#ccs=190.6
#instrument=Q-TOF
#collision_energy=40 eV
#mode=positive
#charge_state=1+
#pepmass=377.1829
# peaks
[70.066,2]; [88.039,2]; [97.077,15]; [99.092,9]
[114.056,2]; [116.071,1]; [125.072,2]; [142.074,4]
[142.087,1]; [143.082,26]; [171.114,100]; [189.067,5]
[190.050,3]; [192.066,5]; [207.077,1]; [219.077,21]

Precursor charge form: [M+H]+
Neutral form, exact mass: 376.1747
Molecular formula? C18H24N4O5
What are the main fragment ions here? 219.077 C11H11N2O3+; 171.114 C8H15N2O2+; 143.082 C6H11N2O2+; 99.092 C5H11N2+; 97.077 C5H9N2+
SMILES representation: CCOC(=O)N1CCN(Cc2nc3cc(OC)c(OC)cc3c(=O)[nH]2)CC1
